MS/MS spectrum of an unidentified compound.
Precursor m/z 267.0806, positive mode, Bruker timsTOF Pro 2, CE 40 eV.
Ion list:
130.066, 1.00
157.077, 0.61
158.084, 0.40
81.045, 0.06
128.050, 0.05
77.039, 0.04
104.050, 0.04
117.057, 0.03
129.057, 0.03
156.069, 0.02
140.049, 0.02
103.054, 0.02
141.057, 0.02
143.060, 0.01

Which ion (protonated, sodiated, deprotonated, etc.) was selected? [M+H]+. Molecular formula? C12H14N2O3S. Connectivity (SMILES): O=S(=O)(CCO)Cc1cnn(-c2ccccc2)c1.
